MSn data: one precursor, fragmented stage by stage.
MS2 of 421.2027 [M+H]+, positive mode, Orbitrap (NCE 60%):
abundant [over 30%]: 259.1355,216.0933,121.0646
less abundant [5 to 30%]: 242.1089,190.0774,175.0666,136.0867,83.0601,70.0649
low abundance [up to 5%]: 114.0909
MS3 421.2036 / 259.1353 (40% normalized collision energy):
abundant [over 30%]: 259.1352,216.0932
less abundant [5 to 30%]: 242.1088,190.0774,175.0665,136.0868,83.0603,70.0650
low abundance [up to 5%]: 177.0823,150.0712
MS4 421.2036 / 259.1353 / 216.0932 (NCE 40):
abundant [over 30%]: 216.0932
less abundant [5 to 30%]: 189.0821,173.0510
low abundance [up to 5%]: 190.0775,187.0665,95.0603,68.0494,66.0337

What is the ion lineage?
C24H26FN4O2+, minus C10H10O2 gives C14H16FN4+, minus C2H5N gives C12H11FN3+
1. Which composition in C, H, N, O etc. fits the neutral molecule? C24H25FN4O2
2. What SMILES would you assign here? n1nc(N2CCN(C(=O)CCc3ccc(OC)cc3)CC2)ccc1-c1ccc(F)cc1
